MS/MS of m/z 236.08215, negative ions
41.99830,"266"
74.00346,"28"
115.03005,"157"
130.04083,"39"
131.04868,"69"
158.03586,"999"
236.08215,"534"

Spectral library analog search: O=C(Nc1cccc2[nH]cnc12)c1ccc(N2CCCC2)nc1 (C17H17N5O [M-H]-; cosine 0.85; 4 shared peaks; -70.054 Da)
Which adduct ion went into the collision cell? [M-H]-
What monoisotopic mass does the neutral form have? 237.0902
Elemental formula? C14H11N3O
Composition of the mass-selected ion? C14H10N3O-
What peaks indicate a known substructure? 41.99830 = cyanate
What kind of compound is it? Pyrrolopyridines
Detected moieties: amide, benzene ring, pyridine
Top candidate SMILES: c12cc[nH]c1cnc(NC(=O)c1ccccc1)c2
Can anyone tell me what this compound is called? OAC1
MS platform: Orbitrap ID-X, MSn scans merged into one pseudo-MS2
CE: NCE 20/40/45/60 merged
